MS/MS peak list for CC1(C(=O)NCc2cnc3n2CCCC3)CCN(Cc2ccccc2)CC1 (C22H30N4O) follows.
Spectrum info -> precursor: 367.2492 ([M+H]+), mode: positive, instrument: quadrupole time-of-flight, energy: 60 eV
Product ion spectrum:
+ [below 5%]	120.0669 [C7H8N2+] 123.0925 [C7H11N2+] 143.0734 150.1036 [C8H12N3+] 183.0919 [C12H11N2+] 184.1011 [C12H12N2+] 197.1072 [C13H13N2+] 213.1391 [C14H17N2+] 220.1449 [C12H18N3O+]
++ [5-30%]	96.0805 [C6H10N+] 107.0605 [C6H7N2+] 223.1242 225.1398 [C15H17N2+]
+++ [above 30% of base peak]	91.0549 [C7H7+] 135.0922 [C8H11N2+]
Ion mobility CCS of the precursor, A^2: 190.2
